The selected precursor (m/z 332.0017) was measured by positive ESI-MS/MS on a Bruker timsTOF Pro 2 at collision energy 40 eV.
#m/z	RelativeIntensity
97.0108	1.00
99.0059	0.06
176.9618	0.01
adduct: [M+H]+
neutral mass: 330.9949
formula: C12H11Cl2N3O2S
smiles: O=C(Cn1ncc(Cl)c(Cl)c1=O)N(C)Cc1cccs1
